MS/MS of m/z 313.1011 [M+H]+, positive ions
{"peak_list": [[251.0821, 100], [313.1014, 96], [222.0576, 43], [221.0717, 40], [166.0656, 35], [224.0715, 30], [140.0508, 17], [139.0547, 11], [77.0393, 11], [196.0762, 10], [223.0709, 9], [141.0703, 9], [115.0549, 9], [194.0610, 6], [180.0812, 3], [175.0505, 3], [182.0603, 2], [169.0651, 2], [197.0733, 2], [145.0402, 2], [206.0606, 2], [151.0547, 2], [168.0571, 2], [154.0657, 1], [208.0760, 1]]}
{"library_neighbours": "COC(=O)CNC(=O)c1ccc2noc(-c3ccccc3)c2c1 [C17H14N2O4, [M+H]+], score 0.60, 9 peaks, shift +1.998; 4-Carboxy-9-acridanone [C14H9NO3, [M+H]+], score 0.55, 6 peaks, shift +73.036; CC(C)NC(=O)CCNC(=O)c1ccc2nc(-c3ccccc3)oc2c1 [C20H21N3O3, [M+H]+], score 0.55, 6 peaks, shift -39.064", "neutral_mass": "312.0932", "candidate_formulas": "C17H16N2O2S (+1.8 ppm), C15H21O3PS (-3.5 ppm), C10H21N2O5PS (+9.4 ppm), C12H14F2N6S (-9.8 ppm); 58 CHNOPSFCl formulas within 10 ppm", "formula": "C17H16N2O2S", "fragments": "251.0821 C15H11N2O2+, 221.0717 C14H9N2O+, 77.0393 C6H5+", "diagnostic_ions": "77.0393 = phenyl", "smiles": "[nH]1c(CSCC)nc2ccc(Oc3ccccc3)cc2c1=O", "instrument": "Bruker timsTOF Pro 2", "collision_energy": "20/40/60 eV combined", "ccs": "178.2"}
